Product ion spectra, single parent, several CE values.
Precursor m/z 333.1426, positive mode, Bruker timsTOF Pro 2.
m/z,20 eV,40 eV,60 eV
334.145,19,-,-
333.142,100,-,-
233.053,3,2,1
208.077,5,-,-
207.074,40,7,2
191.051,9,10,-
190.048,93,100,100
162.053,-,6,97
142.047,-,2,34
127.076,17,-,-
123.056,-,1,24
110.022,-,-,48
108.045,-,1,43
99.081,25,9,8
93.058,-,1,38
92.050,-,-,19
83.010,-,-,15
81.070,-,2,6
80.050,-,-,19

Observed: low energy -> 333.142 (C15H20F3N2O3+) base peak; high energy -> 190.048 (C8H7F3NO+) base peak.
Ionization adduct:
[M+H]+
Can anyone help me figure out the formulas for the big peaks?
207.074 C8H10F3N2O+; 190.048 C8H7F3NO+; 162.053 C7H7F3N+; 142.047 C7H6F2N+; 127.076 C7H11O2+; 123.056 C6H7N2O+; 99.081 C6H11O+; 93.058 C6H7N+
Candidate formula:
C15H19F3N2O3
Best-matching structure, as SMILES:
CC1OCCCC1C(=O)NCc1ccc(OCC(F)(F)F)nc1
